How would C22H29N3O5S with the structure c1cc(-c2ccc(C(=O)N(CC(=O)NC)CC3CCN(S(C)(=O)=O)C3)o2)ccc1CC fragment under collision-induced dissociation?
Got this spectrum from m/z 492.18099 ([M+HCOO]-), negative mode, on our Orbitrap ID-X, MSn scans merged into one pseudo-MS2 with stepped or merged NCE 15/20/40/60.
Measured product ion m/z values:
41.99838 / 57% <CNO->
63.96242 / 70% <O2S->
78.97334 / 100% <HNO2S->
93.99685 / 93% <CH4NO2S->
112.02795 / 95% <C4H4N2O2->
113.03576 / 89% <C4H5N2O2->
196.10915 / 75% <C9H14N3O2->
274.08659 / 59% <C10H16N3O4S->
